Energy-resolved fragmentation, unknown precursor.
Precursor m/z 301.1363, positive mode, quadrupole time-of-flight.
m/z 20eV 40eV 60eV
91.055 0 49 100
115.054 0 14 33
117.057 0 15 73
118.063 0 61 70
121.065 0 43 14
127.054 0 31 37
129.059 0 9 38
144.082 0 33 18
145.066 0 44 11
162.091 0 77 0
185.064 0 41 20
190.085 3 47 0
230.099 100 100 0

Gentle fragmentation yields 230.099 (C11H14F2NO2+) as the main ion, while stronger fragmentation makes 91.055 (C7H7+) the main ion.
State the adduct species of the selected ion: [M+H]+. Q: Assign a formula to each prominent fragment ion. 230.099 C11H14F2NO2+, 190.085 C11H12NO2+, 185.064 C9H9F2NO+, 162.091 C10H12NO+, 127.054 C10H7+, 121.065 C8H9O+, 115.054 C9H7+, 91.055 C7H7+. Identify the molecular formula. C14H18F2N2O3. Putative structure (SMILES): O(c1cccc(C2CN(C(=O)C(C)N)CCO2)c1)C(F)F.
